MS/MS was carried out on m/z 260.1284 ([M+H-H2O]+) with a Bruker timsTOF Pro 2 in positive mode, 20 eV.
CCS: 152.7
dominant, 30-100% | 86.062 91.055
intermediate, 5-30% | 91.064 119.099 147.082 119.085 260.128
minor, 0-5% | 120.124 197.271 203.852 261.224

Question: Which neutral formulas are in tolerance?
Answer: C15H19NO4 (+1.0 ppm), C16H15N5 (-3.8 ppm), C16H20FNS (+5.9 ppm); 15 CHNOPSFCl formulas within 10 ppm
Question: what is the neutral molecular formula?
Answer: C15H19NO4
Question: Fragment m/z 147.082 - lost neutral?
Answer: C5H7NO2
Question: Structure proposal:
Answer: c1cccc(CC(C)C(=O)N2CCOCC2C(=O)O)c1
